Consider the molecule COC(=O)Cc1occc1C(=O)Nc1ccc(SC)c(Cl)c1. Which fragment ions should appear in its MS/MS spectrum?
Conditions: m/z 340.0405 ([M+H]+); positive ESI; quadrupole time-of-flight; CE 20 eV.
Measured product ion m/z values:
- high [30-100%]: 139.039 [C7H7O3+] 167.034 [C8H7O4+]
- mid [5-30%]: 233.024 280.020 [C13H11ClNO2S+] 308.015 [C14H11ClNO3S+]
- low [0-5%]: 109.029 [C6H5O2+] 211.994 245.051 [C13H11NO2S+]
CCS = 179.1
